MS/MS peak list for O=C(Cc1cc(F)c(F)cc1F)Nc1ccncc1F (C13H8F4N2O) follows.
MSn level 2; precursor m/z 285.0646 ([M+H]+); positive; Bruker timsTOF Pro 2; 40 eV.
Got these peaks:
96.0250;3 [C5H3FN+]  113.0513;100 [C5H6FN2+]  114.0352;2  145.0268;21
